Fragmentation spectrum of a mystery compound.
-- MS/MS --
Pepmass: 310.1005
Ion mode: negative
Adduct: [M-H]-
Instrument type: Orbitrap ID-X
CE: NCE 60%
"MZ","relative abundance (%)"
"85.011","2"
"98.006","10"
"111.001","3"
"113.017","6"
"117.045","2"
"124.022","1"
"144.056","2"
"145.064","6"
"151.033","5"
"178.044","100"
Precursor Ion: C17H16N3OS-
Formula: C17H17N3OS
Rdbe: 11
Groups: amide; benzene ring; thiophene; pyrazole
Smiles: Cc1sc(-c2ccn[nH]2)cc1NC(=O)CCc1ccccc1
Name: N-[2-METHYL-5-(1H-PYRAZOL-5-YL)THIOPHEN-3-YL]-3-PHENYLPROPANAMIDE
